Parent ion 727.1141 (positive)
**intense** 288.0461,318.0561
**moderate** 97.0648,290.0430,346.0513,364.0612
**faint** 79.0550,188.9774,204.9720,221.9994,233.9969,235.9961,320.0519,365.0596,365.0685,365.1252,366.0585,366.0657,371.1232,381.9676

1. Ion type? [2M+H]+
2. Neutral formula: C14H18ClNO6S
3. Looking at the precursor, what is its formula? C28H37Cl2N2O12S2+
4. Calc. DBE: 6
5. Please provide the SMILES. COc1cc(Cl)ccc1S(=O)(=O)NCC1(C(=O)O)CCOCC1
6. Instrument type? Bruker timsTOF Pro 2
7. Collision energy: 40 eV
8. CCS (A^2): 248.0
